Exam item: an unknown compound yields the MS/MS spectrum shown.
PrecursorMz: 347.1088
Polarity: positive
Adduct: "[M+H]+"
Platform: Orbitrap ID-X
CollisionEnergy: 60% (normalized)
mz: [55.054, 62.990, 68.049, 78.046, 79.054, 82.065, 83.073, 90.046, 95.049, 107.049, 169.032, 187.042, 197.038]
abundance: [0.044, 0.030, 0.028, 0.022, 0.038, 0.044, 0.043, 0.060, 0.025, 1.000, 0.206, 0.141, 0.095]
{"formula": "C14H22N2O4S2", "smiles": "CNC1CCN(S(=O)(=O)c2cc(S(C)(=O)=O)ccc2C)CC1"}
